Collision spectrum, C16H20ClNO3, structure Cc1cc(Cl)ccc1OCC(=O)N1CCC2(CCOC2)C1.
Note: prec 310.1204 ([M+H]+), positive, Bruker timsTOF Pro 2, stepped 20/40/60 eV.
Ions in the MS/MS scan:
* mz 82.065 | y 25 | ion C5H8N+
* mz 126.092 | y 42 | ion C7H12NO+
* mz 128.107 | y 13 | ion C7H14NO+
* mz 140.107 | y 18 | ion C8H14NO+
* mz 141.079 | y 24 | ion C7H11NO2+
* mz 155.026 | y 11 | ion C8H8ClO+
* mz 169.110 | y 24 | ion C9H15NO2+
* mz 310.121 | y 100 | ion C16H21ClNO3+
